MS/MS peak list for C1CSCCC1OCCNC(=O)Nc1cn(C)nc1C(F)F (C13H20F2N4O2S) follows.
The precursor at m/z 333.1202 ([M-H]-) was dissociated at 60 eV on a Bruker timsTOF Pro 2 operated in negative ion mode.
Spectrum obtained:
tall, above 30% of base peak:
126.047 [C5H5FN3-]
medium, 5-30%:
105.032,171.047 [C8H11O2S-],171.059 [C7H11N2OS-]
short, below 5%:
89.008 [C3H5OS-],157.009
CCS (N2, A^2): 177.4
